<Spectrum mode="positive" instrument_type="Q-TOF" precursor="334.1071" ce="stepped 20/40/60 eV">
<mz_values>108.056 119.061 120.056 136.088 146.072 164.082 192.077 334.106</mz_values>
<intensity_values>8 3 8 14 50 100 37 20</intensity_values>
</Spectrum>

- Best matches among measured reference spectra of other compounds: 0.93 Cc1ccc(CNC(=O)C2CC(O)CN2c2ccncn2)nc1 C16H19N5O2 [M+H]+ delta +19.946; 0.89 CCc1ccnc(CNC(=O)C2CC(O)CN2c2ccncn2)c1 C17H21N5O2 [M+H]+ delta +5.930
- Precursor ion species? [M+H]+
- Monoisotopic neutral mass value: 333.0993
- Based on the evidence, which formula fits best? C15H16ClN5O2
- Peak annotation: 192.077 C9H10N3O2+; 164.082 C8H10N3O+; 146.072 C8H8N3+; 120.056 C6H6N3+; 119.061 C7H7N2+; 108.056 C5H6N3+
- Elucidated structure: O=C(NCc1ccc(Cl)cn1)C1CC(O)CN1c1ccncn1
